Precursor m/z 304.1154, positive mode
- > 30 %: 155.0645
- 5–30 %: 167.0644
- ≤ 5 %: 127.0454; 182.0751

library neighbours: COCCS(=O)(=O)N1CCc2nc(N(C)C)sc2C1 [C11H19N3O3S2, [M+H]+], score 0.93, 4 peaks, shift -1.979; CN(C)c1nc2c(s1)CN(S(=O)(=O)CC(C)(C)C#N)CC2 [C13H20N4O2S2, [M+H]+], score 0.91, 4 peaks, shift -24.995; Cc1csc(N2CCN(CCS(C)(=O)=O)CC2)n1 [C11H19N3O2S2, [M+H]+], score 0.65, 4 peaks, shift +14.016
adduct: [M+H]+
formula: C12H21N3O2S2
precursor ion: C12H22N3O2S2+
fragments: 167.0644 C8H11N2S+, 155.0645 C7H11N2S+
smiles: CCCCS(=O)(=O)N1CCc2nc(N(C)C)sc2C1
instrument: Bruker timsTOF Pro 2
collision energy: 40 eV
ccs: 171.9
